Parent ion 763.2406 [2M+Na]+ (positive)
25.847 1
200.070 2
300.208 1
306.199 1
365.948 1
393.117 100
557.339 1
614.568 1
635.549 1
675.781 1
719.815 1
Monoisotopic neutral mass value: 370.1264
Anyone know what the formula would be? C19H19FN4OS
Rings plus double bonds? 12
Which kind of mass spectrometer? Bruker timsTOF Pro 2
Energy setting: 60 eV
CCS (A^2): 284.8
